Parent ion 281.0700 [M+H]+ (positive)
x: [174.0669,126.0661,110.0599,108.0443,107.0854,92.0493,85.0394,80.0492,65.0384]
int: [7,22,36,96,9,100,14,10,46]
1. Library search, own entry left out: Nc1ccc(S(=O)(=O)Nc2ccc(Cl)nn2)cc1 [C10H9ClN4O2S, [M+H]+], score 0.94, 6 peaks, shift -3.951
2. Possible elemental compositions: C9H14F2N4S2 (-0.3 ppm), C11H12N4O3S (-1.0 ppm), C11H9F5N2O (-2.8 ppm), C6H15F2N2O6P (-3.1 ppm); 22 CHNOPSFCl formulas within 5 ppm
3. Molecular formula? C11H12N4O3S
4. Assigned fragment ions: 126.0661 C5H8N3O+, 92.0493 C6H6N+
5. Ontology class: Benzenesulfonamides
6. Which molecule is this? sulfamonomethoxine
7. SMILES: COc1cc(NS(=O)(=O)c2ccc(N)cc2)ncn1
8. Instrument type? Orbitrap ID-X
9. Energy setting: NCE 60%
